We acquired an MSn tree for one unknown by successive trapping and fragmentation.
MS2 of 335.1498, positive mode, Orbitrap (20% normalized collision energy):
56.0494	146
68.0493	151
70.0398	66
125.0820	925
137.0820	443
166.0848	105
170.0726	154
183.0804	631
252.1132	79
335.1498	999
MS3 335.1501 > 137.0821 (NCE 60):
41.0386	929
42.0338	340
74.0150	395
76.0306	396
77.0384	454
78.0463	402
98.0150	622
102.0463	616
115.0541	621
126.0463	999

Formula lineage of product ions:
C19H19N4O2+ -(C13H10O2)-> C6H9N4+
Precursor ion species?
[M+H]+
Best-fit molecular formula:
C19H18N4O2
Suggested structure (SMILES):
O=C(COc1ccc(-c2ccccc2)cc1)N1CC(n2nccn2)C1
What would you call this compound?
2-{[1,1'-biphenyl]-4-yloxy}-1-[3-(2H-1,2,3-triazol-2-yl)azetidin-1-yl]ethan-1-one
